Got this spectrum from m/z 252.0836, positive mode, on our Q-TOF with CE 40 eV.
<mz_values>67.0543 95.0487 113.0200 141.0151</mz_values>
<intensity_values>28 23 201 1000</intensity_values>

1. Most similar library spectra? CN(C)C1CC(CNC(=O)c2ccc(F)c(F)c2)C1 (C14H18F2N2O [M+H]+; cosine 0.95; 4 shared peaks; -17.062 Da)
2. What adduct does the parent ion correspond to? [M+H-CH3OH]+
3. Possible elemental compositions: C14H15F2NO3 (+1.9 ppm), C9H19ClFN5S (-2.9 ppm), C17H14FNO2 (+5.9 ppm), C7H18FN7S2 (-8.4 ppm); 25 CHNOPSFCl formulas within 10 ppm
4. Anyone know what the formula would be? C14H15F2NO3
5. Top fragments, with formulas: 141.0151 C7H3F2O+; 113.0200 C6H3F2+
6. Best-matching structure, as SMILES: C(=O)(NC(CC(=O)OC)C1CC1)c1ccc(F)cc1F
